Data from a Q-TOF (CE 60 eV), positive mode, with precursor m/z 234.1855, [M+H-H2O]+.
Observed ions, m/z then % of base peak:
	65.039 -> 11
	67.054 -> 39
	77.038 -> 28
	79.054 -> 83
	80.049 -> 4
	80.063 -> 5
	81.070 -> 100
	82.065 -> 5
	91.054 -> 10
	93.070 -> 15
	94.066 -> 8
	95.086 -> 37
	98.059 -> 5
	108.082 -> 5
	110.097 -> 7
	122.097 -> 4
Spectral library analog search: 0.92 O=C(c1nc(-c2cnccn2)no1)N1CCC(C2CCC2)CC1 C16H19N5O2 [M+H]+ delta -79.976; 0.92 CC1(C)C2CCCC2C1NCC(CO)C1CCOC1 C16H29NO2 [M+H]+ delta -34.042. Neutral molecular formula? C15H25NO2. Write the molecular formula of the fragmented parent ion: C15H24NO+. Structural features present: amide, alcohol, piperidine. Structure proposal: CC(O)(C(=O)N1CCC2(CCCC2)CC1)C1CC1.
